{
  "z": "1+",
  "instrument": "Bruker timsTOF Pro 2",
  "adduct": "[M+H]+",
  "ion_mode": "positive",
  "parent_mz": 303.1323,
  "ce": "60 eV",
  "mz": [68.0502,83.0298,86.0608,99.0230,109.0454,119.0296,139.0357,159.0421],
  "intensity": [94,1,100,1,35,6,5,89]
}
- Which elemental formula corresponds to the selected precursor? C14H18F3N2O2+
- Composition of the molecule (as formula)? C14H17F3N2O2
- Functional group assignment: amide; alcohol; secondary amine; benzene ring; pyrrolidine; trifluoromethyl
- Annotation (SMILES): CN(Cc1cccc(C(F)(F)F)c1)C(=O)C1CC(O)CN1
